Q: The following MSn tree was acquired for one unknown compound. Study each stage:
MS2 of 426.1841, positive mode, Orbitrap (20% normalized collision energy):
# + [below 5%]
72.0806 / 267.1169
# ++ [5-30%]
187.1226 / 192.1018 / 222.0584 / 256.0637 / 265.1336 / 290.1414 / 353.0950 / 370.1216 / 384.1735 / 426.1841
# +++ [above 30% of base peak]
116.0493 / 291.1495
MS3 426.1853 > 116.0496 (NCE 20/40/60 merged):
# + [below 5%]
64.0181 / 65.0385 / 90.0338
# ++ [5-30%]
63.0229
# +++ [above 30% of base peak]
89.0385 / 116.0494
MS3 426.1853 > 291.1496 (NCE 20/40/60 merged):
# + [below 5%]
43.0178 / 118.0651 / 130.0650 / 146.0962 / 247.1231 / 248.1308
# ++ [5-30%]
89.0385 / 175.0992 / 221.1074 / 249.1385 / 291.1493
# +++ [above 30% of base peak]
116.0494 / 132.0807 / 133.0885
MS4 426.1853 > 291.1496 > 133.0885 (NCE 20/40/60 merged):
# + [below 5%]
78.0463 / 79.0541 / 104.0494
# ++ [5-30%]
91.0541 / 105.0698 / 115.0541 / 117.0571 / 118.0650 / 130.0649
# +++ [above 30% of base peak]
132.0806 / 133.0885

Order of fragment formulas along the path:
C23H28N3O3S+ -(C15H22N2O3S)-> C8H6N+
ADDUCT	[M+H]+
FORMULA	C23H27N3O3S
SMILES	CC(=O)N1CCCc2ccc(S(=O)(=O)N(Cc3ccc(C#N)cc3)CC(C)C)cc21
NAME	1-acetyl-N-[(4-cyanophenyl)methyl]-N-(2-methylpropyl)-1,2,3,4-tetrahydroquinoline-7-sulfonamide
